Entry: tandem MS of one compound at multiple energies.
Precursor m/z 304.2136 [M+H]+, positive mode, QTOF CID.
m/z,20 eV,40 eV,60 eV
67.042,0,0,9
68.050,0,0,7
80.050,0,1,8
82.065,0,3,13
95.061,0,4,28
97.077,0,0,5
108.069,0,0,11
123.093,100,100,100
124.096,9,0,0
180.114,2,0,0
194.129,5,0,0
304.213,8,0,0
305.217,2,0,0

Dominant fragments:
123.093 C7H11N2+, 108.069 C6H8N2+, 95.061 C5H7N2+, 82.065 C5H8N+
Identify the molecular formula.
C16H25N5O
Structure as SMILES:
CCc1nn(C)cc1CNC1CCCOC1c1nccn1C
